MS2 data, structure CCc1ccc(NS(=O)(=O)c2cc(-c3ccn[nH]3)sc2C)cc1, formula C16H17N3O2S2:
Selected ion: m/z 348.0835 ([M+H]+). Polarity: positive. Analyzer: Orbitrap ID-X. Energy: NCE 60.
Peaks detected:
       m/z  INTENSITY Annotation
================================
   91.0539        121      C7H7+
   93.0695        372      C7H9+
   96.0024        218     C5H4S+
  103.0536         82      C8H7+
  106.0648        999     C7H8N+
  111.0010         55
  119.0600        142
  120.0804        369    C8H10N+
  121.0882        142    C8H11N+
  131.0600        182
  136.0216         78    C7H6NS+
  163.0322        553   C8H7N2S+
  164.0401        562   C8H8N2S+
  179.0271         65
